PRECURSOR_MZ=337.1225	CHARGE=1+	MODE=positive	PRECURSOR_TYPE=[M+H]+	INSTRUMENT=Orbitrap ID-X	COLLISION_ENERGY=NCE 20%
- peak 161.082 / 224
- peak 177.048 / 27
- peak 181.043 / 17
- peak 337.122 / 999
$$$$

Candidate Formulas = C17H16N6S (-1.5 ppm), C21H17FO3 (-2.8 ppm), C15H25ClO4S (-2.9 ppm), C14H22F2N2OS2 (+3.2 ppm); 38 CHNOPSFCl formulas within 5 ppm
Formula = C17H16N6S
Precursor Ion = C17H17N6S+
Name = 3-(4-{pyrazolo[1,5-a]pyrazin-4-yl}piperazin-1-yl)-1,2-benzothiazole
Smiles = c1ccc2c(N3CCN(c4nccn5nccc45)CC3)nsc2c1
